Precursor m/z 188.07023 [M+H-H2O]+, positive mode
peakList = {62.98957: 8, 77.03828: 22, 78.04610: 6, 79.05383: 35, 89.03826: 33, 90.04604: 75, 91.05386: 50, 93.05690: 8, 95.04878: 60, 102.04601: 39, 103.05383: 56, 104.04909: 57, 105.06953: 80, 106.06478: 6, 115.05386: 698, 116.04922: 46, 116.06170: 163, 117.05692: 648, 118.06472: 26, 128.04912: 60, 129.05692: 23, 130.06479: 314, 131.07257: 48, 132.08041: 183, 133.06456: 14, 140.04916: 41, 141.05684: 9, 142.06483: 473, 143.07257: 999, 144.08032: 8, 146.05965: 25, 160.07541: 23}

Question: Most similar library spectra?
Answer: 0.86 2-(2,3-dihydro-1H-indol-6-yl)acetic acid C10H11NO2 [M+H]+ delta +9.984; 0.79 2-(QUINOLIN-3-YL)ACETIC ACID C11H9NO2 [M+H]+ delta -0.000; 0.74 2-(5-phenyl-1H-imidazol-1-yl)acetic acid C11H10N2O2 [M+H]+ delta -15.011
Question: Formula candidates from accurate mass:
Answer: C9H13F2NS (-0.8 ppm), C11H11NO3 (-1.8 ppm), C5H12N5O2P (+3.2 ppm); 5 CHNOPSFCl formulas within 5 ppm
Question: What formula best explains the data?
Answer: C11H11NO3
Question: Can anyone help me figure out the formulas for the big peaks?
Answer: 143.07257 C10H9N+; 117.05692 C8H7N+; 115.05386 C9H7+
Question: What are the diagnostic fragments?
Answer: 130.06479 = indolylmethyl (quinolinium)
Question: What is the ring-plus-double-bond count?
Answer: 7
Question: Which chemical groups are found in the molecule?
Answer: carboxylic acid, alcohol, benzene ring, indole
Question: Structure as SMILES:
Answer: O=C(O)Cn1cc(CO)c2ccccc21
Question: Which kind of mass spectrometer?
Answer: Orbitrap ID-X
Question: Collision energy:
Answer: NCE 60
